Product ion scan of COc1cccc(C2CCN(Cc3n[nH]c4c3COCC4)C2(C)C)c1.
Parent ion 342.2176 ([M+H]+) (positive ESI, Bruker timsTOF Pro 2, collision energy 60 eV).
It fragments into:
strong (>30%): 107.0605 [C6H7N2+] 137.0710 [C7H9N2O+]
medium (5-30%): 91.0543 [C7H7+] 110.0602 121.0653 [C8H9O+]
weak (<5%): 68.0132 77.0385 [C6H5+] 79.0542 [C6H7+] 80.0499 97.0524 109.0758 [C6H9N2+] 132.0570 [C7H6N3+] 145.0650 [C10H9O+] 147.0807 [C10H11O+] 159.0811 [C11H11O+] 160.0879 [C9H10N3+]
CCS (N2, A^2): 186.9
